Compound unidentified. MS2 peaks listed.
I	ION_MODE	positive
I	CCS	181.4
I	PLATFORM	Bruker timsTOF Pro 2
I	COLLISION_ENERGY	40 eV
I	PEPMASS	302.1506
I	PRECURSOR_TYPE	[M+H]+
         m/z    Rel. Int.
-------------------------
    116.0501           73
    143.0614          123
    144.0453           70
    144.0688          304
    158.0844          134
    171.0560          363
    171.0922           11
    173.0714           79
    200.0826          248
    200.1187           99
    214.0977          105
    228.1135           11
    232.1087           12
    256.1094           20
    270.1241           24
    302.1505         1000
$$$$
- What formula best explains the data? C16H19N3O3
- Groups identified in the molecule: amide, methoxy, benzene ring, morpholine, imidazole
- Candidate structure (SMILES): COCC1CN(C(=O)c2ccc(-n3ccnc3)cc2)CCO1
